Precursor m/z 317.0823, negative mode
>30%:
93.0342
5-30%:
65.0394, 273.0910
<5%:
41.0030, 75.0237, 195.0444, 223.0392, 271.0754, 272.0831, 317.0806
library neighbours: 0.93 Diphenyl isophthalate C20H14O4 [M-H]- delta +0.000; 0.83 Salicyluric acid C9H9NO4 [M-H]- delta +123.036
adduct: [M-H]-
formula: C20H14O4
precursor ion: C20H13O4-
neutral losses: CO2 (carbon dioxide) to 273.0910
groups: lactone, phenol, benzene ring
smiles: O=C1OC(c2ccc(O)cc2)(c2ccc(O)cc2)c2ccccc21
name: phenolphthalein
instrument: Orbitrap ID-X, MSn scans merged into one pseudo-MS2
collision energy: stepped or merged NCE 15/20/40/60
